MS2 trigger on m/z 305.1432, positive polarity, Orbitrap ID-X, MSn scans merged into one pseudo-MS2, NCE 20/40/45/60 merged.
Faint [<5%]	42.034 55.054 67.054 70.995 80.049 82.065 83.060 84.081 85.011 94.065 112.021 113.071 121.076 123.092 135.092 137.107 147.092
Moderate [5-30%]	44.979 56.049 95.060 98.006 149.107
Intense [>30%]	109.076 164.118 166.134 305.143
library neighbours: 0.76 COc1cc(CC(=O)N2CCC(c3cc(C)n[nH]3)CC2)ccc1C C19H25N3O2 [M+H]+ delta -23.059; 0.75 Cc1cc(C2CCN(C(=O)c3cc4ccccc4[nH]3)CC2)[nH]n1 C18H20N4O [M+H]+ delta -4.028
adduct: [M+H]+
neutral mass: 304.1358
formula: C15H20N4OS
fragments: 166.134 C9H16N3+, 164.118 C9H14N3+, 149.107 C9H13N2+, 112.021 C5H6NS+, 109.076 C6H9N2+, 98.006 C4H4NS+, 95.060 C5H7N2+, 56.049 C3H6N+
smiles: Cc1cc(C2CCN(C(=O)CCc3cncs3)CC2)n[nH]1
